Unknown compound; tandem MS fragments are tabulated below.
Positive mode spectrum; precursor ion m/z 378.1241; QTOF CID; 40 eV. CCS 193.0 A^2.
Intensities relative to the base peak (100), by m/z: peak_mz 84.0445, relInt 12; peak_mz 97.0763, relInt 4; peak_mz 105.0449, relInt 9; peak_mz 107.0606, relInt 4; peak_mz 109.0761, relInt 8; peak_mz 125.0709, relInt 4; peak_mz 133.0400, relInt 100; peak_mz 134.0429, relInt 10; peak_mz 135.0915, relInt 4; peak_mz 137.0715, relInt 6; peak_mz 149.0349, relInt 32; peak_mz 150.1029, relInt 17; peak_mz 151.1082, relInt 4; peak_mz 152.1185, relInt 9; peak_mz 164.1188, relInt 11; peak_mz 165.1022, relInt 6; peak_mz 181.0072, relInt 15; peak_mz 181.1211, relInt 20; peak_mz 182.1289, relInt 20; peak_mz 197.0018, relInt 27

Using [M+H]+, the arithmetic 378.1241 - 1.0073 gives 377.1168 Da for M.
Against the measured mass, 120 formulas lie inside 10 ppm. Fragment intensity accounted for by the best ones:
C13H20FN5O5S -0.3 ppm, 100%
C15H17FN7O2P +0.8 ppm, 100%
C11H14F3N9O3 -0.9 ppm, 100%
C14H13F2N9O2 +2.1 ppm, 100%
C16H19N5O4S +2.8 ppm, 100%
C16H19N5O4S and C11H14F3N9O3 explain the fragments about equally well. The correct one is C16H19N5O4S (+2.8 ppm, RDBE 10).
Product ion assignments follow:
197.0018 C7H5N2O3S+, loss of C9H15N3O
182.1289 C9H16N3O+, loss of C7H4N2O3S
181.0072 C7H5N2O2S+, loss of C9H15N3O2
164.1188 C9H14N3+, loss of C7H6N2O4S
150.1029 C8H12N3+, loss of C8H8N2O4S
133.0400 C7H5N2O+, loss of C9H15N3O3S
84.0445 C4H6NO+, loss of C12H14N4O3S
Assigned: N-[(2R,3S)-2-(1-ethyl-1H-pyrazol-4-yl)oxolan-3-yl]-2-oxo-2,3-dihydro-1H-1,3-benzodiazole-5-sulfonamide / C16H19N5O4S / CCn1cc(C2OCCC2NS(=O)(=O)c2ccc3[nH]c(=O)[nH]c3c2)cn1
